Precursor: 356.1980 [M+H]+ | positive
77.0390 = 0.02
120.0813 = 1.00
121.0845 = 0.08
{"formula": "C20H25N3O3", "fragments": "120.0813 C8H10N+", "diagnostic_ions": "77.0390 = phenyl", "smiles": "Cc1ccoc1C(=O)NC1CCN(C(=O)CN(C)c2ccccc2)CC1", "name": "3-methyl-N-(1-{2-[methyl(phenyl)amino]acetyl}piperidin-4-yl)furan-2-carboxamide", "instrument": "Bruker timsTOF Pro 2", "collision_energy": "40 eV", "ccs": "189.7"}
